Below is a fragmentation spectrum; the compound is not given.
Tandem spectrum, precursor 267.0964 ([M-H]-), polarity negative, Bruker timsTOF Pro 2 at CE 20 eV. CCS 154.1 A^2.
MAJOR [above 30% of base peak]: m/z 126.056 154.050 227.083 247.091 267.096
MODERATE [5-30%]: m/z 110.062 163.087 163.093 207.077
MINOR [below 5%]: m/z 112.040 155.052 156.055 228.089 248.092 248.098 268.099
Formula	C10H15F3N2O3
Smiles	C(C(=O)N(C)CC(F)(F)F)N1CCCC1C(=O)O
